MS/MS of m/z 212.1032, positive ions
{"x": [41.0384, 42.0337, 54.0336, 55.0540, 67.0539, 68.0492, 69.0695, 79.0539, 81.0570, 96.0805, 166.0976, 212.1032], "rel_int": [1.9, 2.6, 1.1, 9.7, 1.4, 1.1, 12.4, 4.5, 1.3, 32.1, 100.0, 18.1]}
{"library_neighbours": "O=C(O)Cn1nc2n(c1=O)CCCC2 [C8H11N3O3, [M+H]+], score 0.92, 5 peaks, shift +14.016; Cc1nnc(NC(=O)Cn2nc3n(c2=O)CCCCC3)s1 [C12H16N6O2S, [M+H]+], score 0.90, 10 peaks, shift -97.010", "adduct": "[M+H]+", "neutral_mass": "211.0957", "candidate_formulas": "C9H13N3O3 (+1.1 ppm), C7H15F2N3S (+2.1 ppm), C6H14FN3O4 (-4.3 ppm)", "formula": "C9H13N3O3", "fragments": "166.0976 C8H12N3O+; 69.0695 C5H9+; 55.0540 C4H7+", "groups": "carboxylic acid", "smiles": "O=C(O)Cn1nc2n(c1=O)CCCCC2", "instrument": "Orbitrap ID-X", "collision_energy": "stepped or merged NCE 20/30/60"}
